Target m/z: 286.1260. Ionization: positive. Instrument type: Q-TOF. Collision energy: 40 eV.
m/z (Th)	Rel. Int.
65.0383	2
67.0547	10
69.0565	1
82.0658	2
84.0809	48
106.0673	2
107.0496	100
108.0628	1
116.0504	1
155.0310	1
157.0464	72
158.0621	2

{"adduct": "[M+H]+", "neutral_mass": "285.1176", "precursor_ion": "C14H18F2NO3+", "fragments": "157.0464 C8H7F2O+; 107.0496 C7H7O+; 84.0809 C5H10N+", "diagnostic_ions": "107.0496 = hydroxybenzyl", "formula": "C14H17F2NO3", "rdbe": "6", "groups": "amide, alcohol, benzene ring", "smiles": "O=C(Cc1ccc(OC(F)F)cc1)NCC1(O)CCC1"}
